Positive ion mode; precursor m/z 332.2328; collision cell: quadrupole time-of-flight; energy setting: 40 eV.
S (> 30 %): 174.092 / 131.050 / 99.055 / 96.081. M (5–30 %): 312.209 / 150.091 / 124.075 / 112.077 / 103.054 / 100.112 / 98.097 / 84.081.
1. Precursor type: [M+H]+
2. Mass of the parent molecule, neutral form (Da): 331.2260
3. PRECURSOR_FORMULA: C19H30N3O2+
4. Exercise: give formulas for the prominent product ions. 174.092 C11H12NO+, 131.050 C9H7O+, 96.081 C6H10N+
5. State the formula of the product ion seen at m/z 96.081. C6H10N+
6. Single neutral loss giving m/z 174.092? C8H18N2O
7. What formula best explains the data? C19H29N3O2
8. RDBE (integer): 7
9. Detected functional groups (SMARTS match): amide; methoxy; tertiary amine; benzene ring; pyrrolidine
10. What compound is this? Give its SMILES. COc1ccc(C)cc1NC(=O)CN1CCCC1CN1CCCC1
